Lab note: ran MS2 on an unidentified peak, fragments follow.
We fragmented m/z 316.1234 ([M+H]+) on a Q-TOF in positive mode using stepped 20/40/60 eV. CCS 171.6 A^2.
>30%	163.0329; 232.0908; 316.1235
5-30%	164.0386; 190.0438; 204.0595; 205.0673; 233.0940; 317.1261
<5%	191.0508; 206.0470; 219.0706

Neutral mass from [M+H]+: 316.1234 - 1.0073 = 315.1161 Da.
There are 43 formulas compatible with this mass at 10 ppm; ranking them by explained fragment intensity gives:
C13H19FN3O3P +4.2 ppm, 91%
C16H18N3O2P +7.8 ppm, 91%
C7H16ClF2N9O +8.5 ppm, 91%
C15H17N5OS +2.4 ppm, 89%
Fragment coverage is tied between C15H17N5OS and C16H18N3O2P; the assignment is C15H17N5OS (+2.4 ppm, RDBE 10).
Major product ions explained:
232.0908 C12H14N3S+, loss of C3H4N2O
204.0595 C10H10N3S+, loss of C5H8N2O
190.0438 C9H8N3S+, loss of C6H10N2O
163.0329 C8H7N2S+, loss of C7H11N3O
Verdict: Cc1noc(C2CCCN2c2ncnc3sc(C)c(C)c23)n1 (formula C15H17N5OS).
